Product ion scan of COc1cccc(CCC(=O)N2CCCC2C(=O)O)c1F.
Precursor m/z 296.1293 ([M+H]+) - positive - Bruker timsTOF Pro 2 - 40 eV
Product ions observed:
mz,intensity
70.0655,94
77.0386,3
103.0543,13
105.0697,3
109.0453,8
116.0708,52
118.0415,3
121.0450,6
133.0654,4
138.0481,33
139.0554,49
153.0713,100
Ion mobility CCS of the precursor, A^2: 161.3
